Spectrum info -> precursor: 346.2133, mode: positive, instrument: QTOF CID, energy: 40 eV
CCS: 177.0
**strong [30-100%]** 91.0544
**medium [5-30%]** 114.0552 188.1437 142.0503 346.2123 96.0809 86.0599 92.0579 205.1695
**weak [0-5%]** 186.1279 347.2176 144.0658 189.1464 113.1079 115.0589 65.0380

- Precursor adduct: [M+H]+
- Formulas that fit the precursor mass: C10H29FN7O3P (+1.9 ppm), C19H27N3O3 (+2.3 ppm), C17H32NO4P (-2.5 ppm); 26 CHNOPSFCl formulas within 10 ppm
- Which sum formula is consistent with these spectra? C19H27N3O3
- What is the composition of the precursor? C19H28N3O3+
- Give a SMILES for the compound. CC(NC(=O)CN1CCOCC1=O)C1CCN(Cc2ccccc2)C1
